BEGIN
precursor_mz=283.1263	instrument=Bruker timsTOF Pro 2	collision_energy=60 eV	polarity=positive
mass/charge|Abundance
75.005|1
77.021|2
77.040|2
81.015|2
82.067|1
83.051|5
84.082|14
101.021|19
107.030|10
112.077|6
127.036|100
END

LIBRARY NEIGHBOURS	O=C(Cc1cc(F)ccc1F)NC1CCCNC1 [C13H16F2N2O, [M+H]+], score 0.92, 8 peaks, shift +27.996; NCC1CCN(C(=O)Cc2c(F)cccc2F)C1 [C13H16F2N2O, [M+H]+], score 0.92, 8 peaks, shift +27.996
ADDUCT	[M+H]+
NEUTRAL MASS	282.1180
CANDIDATE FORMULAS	C9H22N4O2S2 (+2.1 ppm), C14H16F2N2O2 (+3.7 ppm), C9H16F6N2O (+8.3 ppm); 24 CHNOPSFCl formulas within 10 ppm
FORMULA	C14H16F2N2O2
FRAGMENTS	127.036 C7H5F2+; 112.077 C6H10NO+; 84.082 C5H10N+; 83.051 C5H7O+
RDBE	7
SMILES	CC1CN(C(=O)Cc2ccc(F)c(F)c2)CC1C(N)=O
